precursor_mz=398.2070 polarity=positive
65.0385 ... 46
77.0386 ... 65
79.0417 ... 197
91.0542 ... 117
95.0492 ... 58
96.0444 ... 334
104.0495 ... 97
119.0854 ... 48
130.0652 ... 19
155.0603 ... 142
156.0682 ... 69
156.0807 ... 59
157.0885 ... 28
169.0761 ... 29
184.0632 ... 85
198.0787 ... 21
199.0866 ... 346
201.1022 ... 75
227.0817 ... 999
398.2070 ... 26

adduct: [M+H]+
formula: C22H27N3O4
rdbe: 11
smiles: Cc1cc(Oc2ccncc2)ccc1NC(=O)NCC12CCC(CO)(CC1)OC2
instrument: Orbitrap ID-X, MSn scans merged into one pseudo-MS2
collision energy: merged NCE 20/40/45/60
